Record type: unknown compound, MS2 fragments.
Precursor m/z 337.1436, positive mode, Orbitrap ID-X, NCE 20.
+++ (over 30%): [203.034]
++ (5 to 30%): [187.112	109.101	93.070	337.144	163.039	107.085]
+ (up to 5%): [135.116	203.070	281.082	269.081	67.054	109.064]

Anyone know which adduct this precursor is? [M+H]+. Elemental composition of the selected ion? C21H21O4+. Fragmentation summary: 281.082 C17H13O4+; 269.081 C16H13O4+; 203.034 C11H7O4+; 135.116 C10H15+; 109.101 C8H13+; 107.085 C8H11+; 93.070 C7H9+. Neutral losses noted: C5H8 (isoprene (C5H8)) to 269.081. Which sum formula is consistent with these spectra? C21H20O4. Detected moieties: benzene ring, furan. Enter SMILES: C=C(C)C=CCC(C)=CCOc1c2ccoc2cc2oc(=O)ccc12. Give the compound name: Anhydronotoptol. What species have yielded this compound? Hansenia weberbaueriana, Hansenia forbesii.
